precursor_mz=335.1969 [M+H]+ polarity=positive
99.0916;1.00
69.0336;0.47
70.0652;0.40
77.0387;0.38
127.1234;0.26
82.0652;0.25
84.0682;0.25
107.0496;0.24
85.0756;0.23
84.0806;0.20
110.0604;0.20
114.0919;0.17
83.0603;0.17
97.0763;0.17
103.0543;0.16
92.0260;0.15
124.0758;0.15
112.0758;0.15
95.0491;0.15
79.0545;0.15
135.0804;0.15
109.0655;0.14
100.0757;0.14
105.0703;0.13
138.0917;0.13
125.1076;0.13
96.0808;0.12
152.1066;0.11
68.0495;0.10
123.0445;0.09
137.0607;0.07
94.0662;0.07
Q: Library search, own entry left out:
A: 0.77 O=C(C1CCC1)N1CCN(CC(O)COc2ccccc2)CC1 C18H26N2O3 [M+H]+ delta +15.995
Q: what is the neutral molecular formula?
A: C18H26N2O4
Q: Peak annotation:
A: 99.0916 C5H11N2+; 70.0652 C4H8N+; 69.0336 C4H5O+
Q: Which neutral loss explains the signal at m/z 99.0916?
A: C13H16O4
Q: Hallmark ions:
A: 77.0387 = phenyl
Q: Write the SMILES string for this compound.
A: COc1ccc(OCC(O)CN2CCN(C(=O)C3CC3)CC2)cc1
Q: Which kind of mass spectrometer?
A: Bruker timsTOF Pro 2
Q: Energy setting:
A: 60 eV
Q: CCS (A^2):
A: 186.9
